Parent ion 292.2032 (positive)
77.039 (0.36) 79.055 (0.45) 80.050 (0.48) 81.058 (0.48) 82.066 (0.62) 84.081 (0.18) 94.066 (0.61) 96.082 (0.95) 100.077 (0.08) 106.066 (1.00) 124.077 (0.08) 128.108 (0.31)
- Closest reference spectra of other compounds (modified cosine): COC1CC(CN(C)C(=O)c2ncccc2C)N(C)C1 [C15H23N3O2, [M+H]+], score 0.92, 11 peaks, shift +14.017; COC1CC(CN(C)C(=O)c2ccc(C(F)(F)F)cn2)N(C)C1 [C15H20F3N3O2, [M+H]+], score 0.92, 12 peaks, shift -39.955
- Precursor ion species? [M+H]+
- Which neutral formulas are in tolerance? C13H26FN3O3 (+0.4 ppm), C14H30NO3P (-1.4 ppm), C15H30ClNO2 (-2.0 ppm), C16H25N3O2 (+4.3 ppm), C11H26ClN7 (+7.2 ppm); 10 CHNOPSFCl formulas within 10 ppm
- Candidate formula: C16H25N3O2
- Which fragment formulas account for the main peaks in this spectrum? 106.066 C7H8N+, 96.082 C6H10N+, 94.066 C6H8N+, 82.066 C5H8N+, 80.050 C5H6N+
- 2D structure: CCc1ccnc(C(=O)N(C)CC2CC(OC)CN2C)c1
- Instrument: Bruker timsTOF Pro 2
- Which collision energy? 60 eV
